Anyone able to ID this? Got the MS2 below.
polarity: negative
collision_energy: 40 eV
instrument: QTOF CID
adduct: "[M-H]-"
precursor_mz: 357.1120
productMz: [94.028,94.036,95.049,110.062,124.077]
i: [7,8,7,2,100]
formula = C18H19ClN4O2
groups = urea, benzene ring, furan, pyrazole, aryl chloride
smiles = Cc1cn(-c2ccccc2Cl)nc1NC(=O)N(C)C(C)c1ccco1
name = 3-[1-(2-chlorophenyl)-4-methyl-1H-pyrazol-3-yl]-1-[1-(furan-2-yl)ethyl]-1-methylurea
